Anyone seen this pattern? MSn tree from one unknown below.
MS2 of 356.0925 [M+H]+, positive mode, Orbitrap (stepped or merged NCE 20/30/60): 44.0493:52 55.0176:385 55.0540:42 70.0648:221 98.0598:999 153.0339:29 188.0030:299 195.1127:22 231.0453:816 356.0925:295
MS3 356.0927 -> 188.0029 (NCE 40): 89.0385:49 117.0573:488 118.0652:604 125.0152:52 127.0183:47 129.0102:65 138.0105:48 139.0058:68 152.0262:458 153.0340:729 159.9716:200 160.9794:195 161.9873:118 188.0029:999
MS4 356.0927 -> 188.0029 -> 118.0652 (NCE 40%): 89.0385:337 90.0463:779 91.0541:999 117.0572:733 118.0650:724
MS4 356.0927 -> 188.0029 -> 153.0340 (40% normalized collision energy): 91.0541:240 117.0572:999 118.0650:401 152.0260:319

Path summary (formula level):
C16H20Cl2N3O2+ -(C8H12N2O2)-> C8H8Cl2N+ -(Cl2)-> C8H8N+
C16H20Cl2N3O2+ -(C8H12N2O2)-> C8H8Cl2N+ -(Cl)-> C8H8ClN+
1. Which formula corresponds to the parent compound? C16H19Cl2N3O2
2. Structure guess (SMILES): O=C1CCCC(C(=O)N2CCN(c3c(Cl)cccc3Cl)CC2)N1
